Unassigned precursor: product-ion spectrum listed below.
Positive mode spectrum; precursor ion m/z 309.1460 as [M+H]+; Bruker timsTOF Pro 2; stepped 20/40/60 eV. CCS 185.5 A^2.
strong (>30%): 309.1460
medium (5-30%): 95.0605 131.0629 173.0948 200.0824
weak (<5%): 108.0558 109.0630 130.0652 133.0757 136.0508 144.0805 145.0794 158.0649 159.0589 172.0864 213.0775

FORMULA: C16H16N6O
SMILES: Cc1cc(C)n(-c2ccc(C(=O)Nc3ccc(N)nc3)cn2)n1
